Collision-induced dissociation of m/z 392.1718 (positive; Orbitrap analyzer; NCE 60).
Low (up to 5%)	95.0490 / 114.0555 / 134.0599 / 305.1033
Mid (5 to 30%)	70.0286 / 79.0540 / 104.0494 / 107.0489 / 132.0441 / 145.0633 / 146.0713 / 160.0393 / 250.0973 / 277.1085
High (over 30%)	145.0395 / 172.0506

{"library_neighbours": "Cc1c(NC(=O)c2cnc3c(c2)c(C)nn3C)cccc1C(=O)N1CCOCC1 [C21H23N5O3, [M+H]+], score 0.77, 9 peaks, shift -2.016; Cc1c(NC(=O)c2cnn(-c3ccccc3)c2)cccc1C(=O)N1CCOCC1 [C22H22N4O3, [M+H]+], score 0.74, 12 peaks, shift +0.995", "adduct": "[M+H]+", "formula": "C21H21N5O3", "fragments": "172.0506 C9H6N3O+; 160.0393 C9H6NO2+; 145.0395 C8H5N2O+", "groups": "amide, benzene ring, morpholine", "smiles": "O=C(Nc1cccc(C(=O)N2CCOCC2)c1C)c1ccc(-n2cnnc2)cc1"}
